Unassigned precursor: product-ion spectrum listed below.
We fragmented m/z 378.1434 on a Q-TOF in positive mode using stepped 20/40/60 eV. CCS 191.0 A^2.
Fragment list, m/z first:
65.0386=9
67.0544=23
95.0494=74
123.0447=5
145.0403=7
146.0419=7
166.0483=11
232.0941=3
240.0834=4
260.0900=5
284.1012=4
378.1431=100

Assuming [M+H]+, what neutral mass results? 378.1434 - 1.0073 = 377.1361 Da.
Even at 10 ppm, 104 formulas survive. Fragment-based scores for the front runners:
C14H16FN9O3 +0.3 ppm, 100%
C16H19F4N3O3 -0.3 ppm, 100%
C12H18F3N9S +0.9 ppm, 100%
C15H20N7O3P -1.1 ppm, 100%
C19H18F3N3O2 +2.7 ppm, 100%
Tie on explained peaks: C19H18F3N3O2 vs C14H16FN9O3. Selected C19H18F3N3O2 at +2.7 ppm, RDBE 11.
Taking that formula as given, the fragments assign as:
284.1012 C13H13F3N3O+, loss of C6H6O
166.0483 C6H7F3NO+, loss of C13H12N2O
95.0494 C6H7O+, loss of C13H12F3N3O
67.0544 C5H7+, loss of C14H12F3N3O2
65.0386 C5H5+, loss of C14H14F3N3O2
Matched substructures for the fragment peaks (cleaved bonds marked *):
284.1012 *N1CCC(c2nc(-c3ccccc3)no2)(C(F)(F)F)C1
166.0483 *C(=O)N1CCC(*)(C(F)(F)F)C1
95.0494 *C(=O)C#CC(C)C
67.0544 *C#CC(C)C
Identified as CC(C)C#CC(=O)N1CCC(c2nc(-c3ccccc3)no2)(C(F)(F)F)C1 (molecular formula C19H18F3N3O2).
